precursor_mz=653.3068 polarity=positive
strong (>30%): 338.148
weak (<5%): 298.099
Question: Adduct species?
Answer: [2M+Na]+
Question: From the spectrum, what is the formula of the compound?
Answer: C17H21N3O3
Question: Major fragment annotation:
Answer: 338.148 C17H21N3NaO3+
Question: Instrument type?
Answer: Bruker timsTOF Pro 2
Question: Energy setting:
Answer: 40 eV
Question: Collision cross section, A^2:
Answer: 242.3
